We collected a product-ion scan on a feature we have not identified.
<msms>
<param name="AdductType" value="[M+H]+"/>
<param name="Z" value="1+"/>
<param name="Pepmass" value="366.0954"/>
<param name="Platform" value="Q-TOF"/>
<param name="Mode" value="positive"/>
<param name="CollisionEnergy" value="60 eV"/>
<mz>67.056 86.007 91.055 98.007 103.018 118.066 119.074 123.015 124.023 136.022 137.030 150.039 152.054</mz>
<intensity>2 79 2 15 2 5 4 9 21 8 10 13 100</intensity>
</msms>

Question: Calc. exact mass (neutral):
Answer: 365.0868
Question: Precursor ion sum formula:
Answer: C16H20N3O3S2+
Question: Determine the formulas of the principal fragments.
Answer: 152.054 C8H10NS+, 150.039 C8H8NS+, 137.030 C7H7NS+, 136.022 C7H6NS+, 124.023 C6H6NS+, 123.015 C6H5NS+, 98.007 C4H4NS+, 86.007 C3H4NS+
Question: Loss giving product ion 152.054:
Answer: C8H10N2O3S
Question: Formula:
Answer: C16H19N3O3S2
Question: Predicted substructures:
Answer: amide; sulfonamide; benzene ring; thiazole
Question: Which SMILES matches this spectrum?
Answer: CNC(=O)c1ccc(S(=O)(=O)NC2(c3nccs3)CCCC2)cc1
Question: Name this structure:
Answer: N-methyl-4-{[1-(1,3-thiazol-2-yl)cyclopentyl]sulfamoyl}benzamide
